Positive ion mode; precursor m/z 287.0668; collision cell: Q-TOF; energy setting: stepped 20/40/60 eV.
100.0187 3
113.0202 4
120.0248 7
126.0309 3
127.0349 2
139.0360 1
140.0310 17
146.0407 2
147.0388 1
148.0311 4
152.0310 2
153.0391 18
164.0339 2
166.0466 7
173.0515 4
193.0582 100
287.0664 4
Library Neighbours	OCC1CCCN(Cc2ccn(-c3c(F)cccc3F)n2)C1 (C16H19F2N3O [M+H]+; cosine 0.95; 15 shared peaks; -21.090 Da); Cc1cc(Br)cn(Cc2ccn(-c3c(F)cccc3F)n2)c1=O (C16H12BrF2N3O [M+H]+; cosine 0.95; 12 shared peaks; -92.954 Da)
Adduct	[M+H]+
Neutral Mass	286.0588
Candidate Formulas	C12H12F2N2O2S (+2.7 ppm), C12H15O6P (-3.8 ppm), C7H13ClF2N6S (+5.7 ppm), C12H7FN6O2 (-6.7 ppm); 46 CHNOPSFCl formulas within 10 ppm
Formula	C12H12F2N2O2S
Fragments	193.0582 C10H7F2N2+, 173.0515 C10H6FN2+, 113.0202 C6H3F2+
Groups	sulfone, benzene ring, pyrazole, aryl fluoride
Smiles	CCS(=O)(=O)Cc1ccn(-c2c(F)cccc2F)n1
